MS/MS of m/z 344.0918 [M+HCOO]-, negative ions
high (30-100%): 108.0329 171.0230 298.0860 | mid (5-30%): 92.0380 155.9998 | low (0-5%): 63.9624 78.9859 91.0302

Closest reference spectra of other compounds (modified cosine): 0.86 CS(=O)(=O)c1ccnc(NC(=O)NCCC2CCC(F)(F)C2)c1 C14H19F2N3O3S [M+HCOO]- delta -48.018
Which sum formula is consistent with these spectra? C12H17N3O4S
Fragmentation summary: 298.0860 C12H16N3O4S-, 171.0230 C6H7N2O2S-, 155.9998 C5H4N2O2S-, 108.0329 C5H4N2O-, 92.0380 C5H4N2-
What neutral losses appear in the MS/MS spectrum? CH2O2 (formic acid from the adduct) to 298.0860
RDBE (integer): 6
Enter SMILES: CS(=O)(=O)c1ccc(NC(=O)NC2CCOCC2)cn1
Structure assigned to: 3-(6-methanesulfonylpyridin-3-yl)-1-(oxan-4-yl)urea
Instrument: Orbitrap ID-X, MSn scans merged into one pseudo-MS2
CE: merged NCE 15/20/40/60
